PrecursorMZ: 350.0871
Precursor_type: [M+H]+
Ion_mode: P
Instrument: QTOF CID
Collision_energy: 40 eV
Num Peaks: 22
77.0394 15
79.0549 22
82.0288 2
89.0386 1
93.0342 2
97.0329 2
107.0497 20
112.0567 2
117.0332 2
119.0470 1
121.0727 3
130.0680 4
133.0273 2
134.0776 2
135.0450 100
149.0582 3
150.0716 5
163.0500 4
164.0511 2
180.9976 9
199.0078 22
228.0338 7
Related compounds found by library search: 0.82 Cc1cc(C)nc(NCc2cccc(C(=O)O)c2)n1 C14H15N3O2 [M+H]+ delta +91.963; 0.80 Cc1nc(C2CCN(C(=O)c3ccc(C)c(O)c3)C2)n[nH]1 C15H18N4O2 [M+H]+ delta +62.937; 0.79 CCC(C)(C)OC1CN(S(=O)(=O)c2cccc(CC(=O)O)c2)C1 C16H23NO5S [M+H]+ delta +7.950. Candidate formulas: C14H17F2NO5S (+0.8 ppm), C8H18F2N5O4PS (+3.7 ppm), C9H20FN3O6S2 (+5.9 ppm); 97 CHNOPSFCl formulas within 10 ppm. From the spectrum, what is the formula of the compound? C14H17F2NO5S. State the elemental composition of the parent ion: C14H18F2NO5S+. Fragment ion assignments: 107.0497 C7H7O+, 77.0394 C3H6FO+. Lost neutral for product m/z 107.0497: C7H11F2NO4S. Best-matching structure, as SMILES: Cc1c(C(=O)O)cccc1S(=O)(=O)N1CCC(F)(F)C(CO)C1.
